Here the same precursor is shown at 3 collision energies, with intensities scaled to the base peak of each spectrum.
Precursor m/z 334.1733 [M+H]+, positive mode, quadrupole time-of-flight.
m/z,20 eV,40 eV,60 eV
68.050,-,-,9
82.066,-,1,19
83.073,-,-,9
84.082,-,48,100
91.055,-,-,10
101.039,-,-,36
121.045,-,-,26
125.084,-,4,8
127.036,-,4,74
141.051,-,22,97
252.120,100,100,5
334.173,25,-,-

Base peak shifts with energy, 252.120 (C14H16F2NO+) first, then 84.082 (C5H10N+) at the top of the ramp.
Q: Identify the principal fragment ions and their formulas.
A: 252.120 C14H16F2NO+, 141.051 C8H7F2+, 127.036 C7H5F2+, 121.045 C8H6F+, 84.082 C5H10N+, 82.066 C5H8N+
Q: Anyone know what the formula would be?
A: C18H21F2N3O
Q: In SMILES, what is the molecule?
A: c1ccc(F)c(F)c1CCC(=O)N1CCCC1Cn1ccnc1C
Q: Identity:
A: 3-(2,3-difluorophenyl)-1-{2-[(2-methyl-1H-imidazol-1-yl)methyl]pyrrolidin-1-yl}propan-1-one
